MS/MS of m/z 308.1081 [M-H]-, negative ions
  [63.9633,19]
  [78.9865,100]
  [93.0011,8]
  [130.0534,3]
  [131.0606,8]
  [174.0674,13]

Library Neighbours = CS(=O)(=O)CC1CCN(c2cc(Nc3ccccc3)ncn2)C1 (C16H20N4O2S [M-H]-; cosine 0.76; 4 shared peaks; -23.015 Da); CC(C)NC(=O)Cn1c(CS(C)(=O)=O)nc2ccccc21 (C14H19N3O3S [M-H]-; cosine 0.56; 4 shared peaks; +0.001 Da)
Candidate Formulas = C14H19N3O3S (+2.1 ppm), C10H18F2N5O2P (-4.0 ppm), C15H12FN7 (+5.0 ppm), C8H19ClF3N5O2 (-8.3 ppm); 37 CHNOPSFCl formulas within 10 ppm
Formula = C14H19N3O3S
Fragments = 174.0674 C9H8N3O-, 131.0606 C8H7N2-, 130.0534 C8H6N2-, 93.0011 C2H5O2S-, 78.9865 CH3O2S-, 63.9633 O2S-
Name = N-(4-methanesulfonylbutan-2-yl)-3-(4-methylphenyl)-1,2,4-oxadiazol-5-amine
Smiles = Cc1ccc(-c2noc(NC(C)CCS(C)(=O)=O)n2)cc1
Instrument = Bruker timsTOF Pro 2
Collision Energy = 40 eV
Ccs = 176.6
